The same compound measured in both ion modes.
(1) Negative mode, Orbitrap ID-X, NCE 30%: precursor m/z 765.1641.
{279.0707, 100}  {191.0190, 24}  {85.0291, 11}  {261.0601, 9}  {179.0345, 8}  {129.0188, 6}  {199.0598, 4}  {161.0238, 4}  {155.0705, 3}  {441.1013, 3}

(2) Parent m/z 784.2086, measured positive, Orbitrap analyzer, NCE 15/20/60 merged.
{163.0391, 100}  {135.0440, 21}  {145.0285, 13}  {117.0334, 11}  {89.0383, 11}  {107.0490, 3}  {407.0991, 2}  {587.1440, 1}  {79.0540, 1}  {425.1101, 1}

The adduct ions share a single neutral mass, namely 766.1714 from 765.1641 as [M-H]-; 766.1748 from 784.2086 as [M+NH4]+.
What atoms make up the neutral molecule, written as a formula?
C37H34O18
Major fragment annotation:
from the [M-H]- precursor, 199.0598 C9H11O5-; 179.0345 C9H7O4-; 161.0238 C9H5O3-; 129.0188 C5H5O4-; 85.0291 C4H5O2-
Canonical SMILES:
CC(C)C(=O)OC(C(=O)O)C(OC(=O)C=Cc1ccc(O)c(O)c1)C(OC(=O)C=Cc1ccc(O)c(O)c1)C(OC(=O)C=Cc1ccc(O)c(O)c1)C(=O)O
